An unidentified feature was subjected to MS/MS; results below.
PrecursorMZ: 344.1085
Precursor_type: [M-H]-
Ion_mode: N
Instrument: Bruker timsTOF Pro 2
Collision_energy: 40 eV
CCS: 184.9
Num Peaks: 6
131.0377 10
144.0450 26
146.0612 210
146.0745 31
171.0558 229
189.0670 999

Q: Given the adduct [M-H]-, what is the neutral mass? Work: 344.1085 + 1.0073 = 345.1158 Da.
Accurate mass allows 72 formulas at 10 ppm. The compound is C17H19N3O3S (+3.1 ppm, 10 rings plus double bonds).
Product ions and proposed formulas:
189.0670 C10H9N2O2-, loss of C7H9NOS
171.0558 C10H7N2O-, loss of C7H11NO2S
146.0612 C9H8NO-, loss of C8H10N2O2S
Fragmentation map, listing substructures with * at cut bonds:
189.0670 *C1CCCc2[nH]c(=O)c(C(N)=O)cc21
146.0612 *c1cc2c([nH]c1=O)CCCC2*
The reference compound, CC(C(=O)NC1CCCc2[nH]c(=O)c(C(N)=O)cc21)c1cccs1, has the formula C17H19N3O3S.
